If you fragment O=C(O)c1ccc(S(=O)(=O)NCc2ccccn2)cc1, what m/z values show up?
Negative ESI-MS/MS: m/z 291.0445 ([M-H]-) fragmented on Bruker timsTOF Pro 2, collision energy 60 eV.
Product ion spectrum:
63.9626 42
64.9704 17
76.0324 100
77.9641 2
78.0356 11
78.9730 13
79.9813 22
91.0196 2
92.0261 7
92.0499 47
93.0345 2
139.9925 15
139.9966 7
153.0123 4
155.0042 21
156.0125 37
CCS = 160.4
